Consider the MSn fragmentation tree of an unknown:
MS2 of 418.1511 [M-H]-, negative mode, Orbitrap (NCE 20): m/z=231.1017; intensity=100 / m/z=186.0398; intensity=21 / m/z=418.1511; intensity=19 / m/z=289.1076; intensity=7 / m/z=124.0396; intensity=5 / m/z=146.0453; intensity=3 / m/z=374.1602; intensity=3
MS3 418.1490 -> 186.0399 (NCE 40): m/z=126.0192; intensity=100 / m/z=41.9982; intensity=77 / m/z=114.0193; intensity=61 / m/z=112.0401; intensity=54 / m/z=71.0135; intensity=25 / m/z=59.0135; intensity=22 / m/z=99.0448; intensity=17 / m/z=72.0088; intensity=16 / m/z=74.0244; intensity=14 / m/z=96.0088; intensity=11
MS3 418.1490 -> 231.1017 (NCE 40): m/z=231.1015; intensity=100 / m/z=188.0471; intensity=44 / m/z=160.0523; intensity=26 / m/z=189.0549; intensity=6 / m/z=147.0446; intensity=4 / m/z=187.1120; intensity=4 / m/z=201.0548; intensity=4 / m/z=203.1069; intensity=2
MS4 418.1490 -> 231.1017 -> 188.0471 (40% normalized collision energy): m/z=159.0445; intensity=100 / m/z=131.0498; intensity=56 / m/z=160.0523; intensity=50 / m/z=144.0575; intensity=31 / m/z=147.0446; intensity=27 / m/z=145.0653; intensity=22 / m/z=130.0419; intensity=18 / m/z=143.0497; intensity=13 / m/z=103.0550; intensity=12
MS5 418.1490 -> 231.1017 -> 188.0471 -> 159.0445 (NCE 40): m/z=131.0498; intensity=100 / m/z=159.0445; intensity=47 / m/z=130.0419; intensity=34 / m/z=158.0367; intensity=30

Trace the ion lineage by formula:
C21H24NO8- -(C14H16O3)-> C7H8NO5-
C21H24NO8- -(C7H9NO5)-> C14H15O3- -(C3H7)-> C11H8O3- -(CHO)-> C10H7O2-
- Elemental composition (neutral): C21H25NO8
- Superclass/class: Organic acids and derivatives > Carboxylic acids and derivatives > Amino acids, peptides, and analogues
- Best-matching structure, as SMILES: CCCCc1cc(=O)oc2c(C)c(OCC(=O)NC(CCC(=O)O)C(=O)O)ccc12
- Chemical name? EiM07-16978
